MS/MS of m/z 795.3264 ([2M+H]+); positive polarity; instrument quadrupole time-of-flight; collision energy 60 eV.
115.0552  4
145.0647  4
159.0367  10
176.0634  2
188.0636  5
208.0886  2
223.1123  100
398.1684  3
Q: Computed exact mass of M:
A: 397.1602
Q: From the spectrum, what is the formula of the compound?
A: C22H21F2N3O2
Q: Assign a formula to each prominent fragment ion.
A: 223.1123 C16H15O+; 159.0367 C6H5F2N2O+; 145.0647 C10H9O+
Q: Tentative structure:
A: COc1ccc2c(c1)CN(C(=O)c1ccn(CC(F)F)n1)C(c1ccccc1)C2
Q: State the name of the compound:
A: 2-[1-(2,2-difluoroethyl)-1H-pyrazole-3-carbonyl]-7-methoxy-3-phenyl-1,2,3,4-tetrahydroisoquinoline
